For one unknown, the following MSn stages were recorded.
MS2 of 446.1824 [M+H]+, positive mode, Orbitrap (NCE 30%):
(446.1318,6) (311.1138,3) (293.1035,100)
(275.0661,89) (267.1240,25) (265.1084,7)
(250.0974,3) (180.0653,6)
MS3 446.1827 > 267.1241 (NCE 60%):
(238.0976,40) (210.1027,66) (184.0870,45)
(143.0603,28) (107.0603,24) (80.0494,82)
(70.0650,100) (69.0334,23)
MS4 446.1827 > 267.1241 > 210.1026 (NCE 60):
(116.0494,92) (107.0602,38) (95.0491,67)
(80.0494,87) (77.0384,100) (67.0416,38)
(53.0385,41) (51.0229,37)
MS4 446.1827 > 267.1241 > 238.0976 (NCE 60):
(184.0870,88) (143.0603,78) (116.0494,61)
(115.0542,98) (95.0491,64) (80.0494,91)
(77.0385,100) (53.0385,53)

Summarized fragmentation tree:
C24H24N5O4+ -(C9H9NO3)-> C15H15N4O+ -(C2H3NO)-> C13H12N3+
C24H24N5O4+ -(C9H9NO3)-> C15H15N4O+ -(CH3N)-> C14H12N3O+
FORMULA	C24H23N5O4
SMILES	COc1cc(NC(=O)N2CCc3c(nc4cc(-c5ccccc5)[nH]n4c3=O)C2)cc(OC)c1
